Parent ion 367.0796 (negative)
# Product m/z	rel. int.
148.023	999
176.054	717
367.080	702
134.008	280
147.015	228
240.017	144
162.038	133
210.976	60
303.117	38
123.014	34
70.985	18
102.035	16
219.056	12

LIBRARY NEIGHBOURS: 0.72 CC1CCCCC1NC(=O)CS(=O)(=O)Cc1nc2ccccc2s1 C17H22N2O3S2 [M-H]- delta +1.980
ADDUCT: [M-H]-
FORMULA: C16H20N2O4S2
FRAGMENTS: 240.017 C10H10NO2S2-; 210.976 C8H5NO2S2-; 148.023 C8H6NS-; 147.015 C8H5NS-; 134.008 C7H4NS-
SMILES: CC(C(=O)NCC1CCCO1)S(=O)(=O)Cc1nc2ccccc2s1
NAME: 2-[(1,3-benzothiazol-2-yl)methanesulfonyl]-N-[(oxolan-2-yl)methyl]propanamide
INSTRUMENT: Bruker timsTOF Pro 2
COLLISION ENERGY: stepped 20/40/60 eV
CCS: 182.8
